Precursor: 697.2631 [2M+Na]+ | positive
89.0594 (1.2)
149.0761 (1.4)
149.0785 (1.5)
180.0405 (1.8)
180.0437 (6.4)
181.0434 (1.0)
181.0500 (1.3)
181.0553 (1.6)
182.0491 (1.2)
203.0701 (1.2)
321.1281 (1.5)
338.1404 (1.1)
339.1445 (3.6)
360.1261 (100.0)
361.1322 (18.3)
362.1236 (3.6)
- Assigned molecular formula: C15H20FN5OS
- What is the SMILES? Cc1ccc(NC(=O)C(C)Sc2nnc(N)n2C(C)C)cc1F
- Which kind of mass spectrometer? Bruker timsTOF Pro 2
- Energy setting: stepped 20/40/60 eV
- Collision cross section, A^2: 253.6
